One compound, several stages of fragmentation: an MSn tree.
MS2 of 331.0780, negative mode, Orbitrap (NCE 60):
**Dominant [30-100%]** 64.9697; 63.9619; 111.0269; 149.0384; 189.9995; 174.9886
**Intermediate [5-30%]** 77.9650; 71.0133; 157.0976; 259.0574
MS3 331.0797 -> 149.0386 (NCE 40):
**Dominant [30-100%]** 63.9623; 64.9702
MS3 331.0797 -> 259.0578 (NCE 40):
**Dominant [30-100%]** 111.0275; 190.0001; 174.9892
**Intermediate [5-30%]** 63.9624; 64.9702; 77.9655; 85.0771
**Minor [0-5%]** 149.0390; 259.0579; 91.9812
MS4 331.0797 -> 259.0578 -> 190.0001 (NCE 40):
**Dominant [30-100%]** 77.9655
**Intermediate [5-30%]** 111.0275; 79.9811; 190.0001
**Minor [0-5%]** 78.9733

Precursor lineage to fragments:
C13H19N2O4S2- -(C9H10O2S)-> C4H9N2O2S-
C13H19N2O4S2- -(C3H4O2)-> C10H15N2O2S2- -(C4H7N)-> C6H8NO2S2-
Question: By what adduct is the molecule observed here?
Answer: [M-H]-
Question: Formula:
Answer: C13H20N2O4S2
Question: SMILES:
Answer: Cc1cc(C)c(S(=O)(=O)N2CCN(CCC(=O)O)CC2)s1
